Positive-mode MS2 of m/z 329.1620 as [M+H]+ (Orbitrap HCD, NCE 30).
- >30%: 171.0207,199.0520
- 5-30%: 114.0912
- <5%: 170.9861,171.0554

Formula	C16H25ClN2O3
Precursor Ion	C16H26ClN2O3+
Smiles	c1(OC)cc(CNCCN2CCOCC2)cc(Cl)c1OCC
Name	N-(3-chloro-4-ethoxy-5-methoxybenzyl)-2-(morpholin-4-yl)ethanamine
